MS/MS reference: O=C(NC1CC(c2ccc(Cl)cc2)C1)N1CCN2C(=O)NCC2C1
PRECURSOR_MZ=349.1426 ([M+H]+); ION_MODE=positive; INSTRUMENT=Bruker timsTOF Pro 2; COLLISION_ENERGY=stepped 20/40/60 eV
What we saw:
83.061, 2 | 97.077, 6 | 99.055, 6 | 111.056, 18 | 113.071, 3 | 125.016, 6 | 126.067, 8 | 129.070, 9 | 130.078, 9 | 140.083, 18 | 142.098, 100 | 165.048, 16 | 168.077, 30 | 185.104, 7 | 349.143, 15
